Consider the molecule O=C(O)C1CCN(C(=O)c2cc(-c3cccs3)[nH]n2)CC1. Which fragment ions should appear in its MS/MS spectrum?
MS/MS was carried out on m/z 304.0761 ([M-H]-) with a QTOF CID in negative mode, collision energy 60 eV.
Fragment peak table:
+++ (over 30%): 107.991, 146.992, 149.019 | ++ (5 to 30%): 65.014, 81.975, 118.995, 128.072, 148.009, 202.098, 203.027 | + (up to 5%): 82.996, 94.994, 105.047, 159.056, 162.025, 174.014, 175.020, 205.039
